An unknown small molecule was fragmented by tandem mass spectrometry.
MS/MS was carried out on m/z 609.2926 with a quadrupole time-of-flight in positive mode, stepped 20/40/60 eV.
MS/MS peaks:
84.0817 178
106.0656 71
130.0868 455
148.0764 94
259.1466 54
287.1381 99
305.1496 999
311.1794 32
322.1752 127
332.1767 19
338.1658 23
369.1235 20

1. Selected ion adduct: [2M+H]+
2. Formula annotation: C16H20N2O4
3. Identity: 2-[N-cyclopropyl-2-(4-acetamidophenyl)acetamido]propanoic acid
4. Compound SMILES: CC(=O)Nc1ccc(CC(=O)N(C2CC2)C(C)C(=O)O)cc1
